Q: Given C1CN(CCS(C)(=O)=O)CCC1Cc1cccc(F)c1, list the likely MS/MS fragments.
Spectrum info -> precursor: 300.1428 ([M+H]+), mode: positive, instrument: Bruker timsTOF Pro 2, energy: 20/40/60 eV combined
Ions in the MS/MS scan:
(70.065,0.03)
(96.081,0.09)
(109.045,0.27)
(135.061,0.04)
(192.119,0.04)
(206.134,0.54)
(220.149,0.08)
(300.144,1.00)
